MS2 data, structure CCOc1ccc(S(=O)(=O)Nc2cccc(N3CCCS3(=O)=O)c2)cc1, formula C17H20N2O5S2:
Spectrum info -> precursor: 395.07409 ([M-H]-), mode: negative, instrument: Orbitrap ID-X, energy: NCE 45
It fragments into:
S (above 30% of base peak) | 303.08081
M (5-30%) | 210.07989,274.04163
W (below 5%) | 209.07216,238.11085,395.07385,157.05368
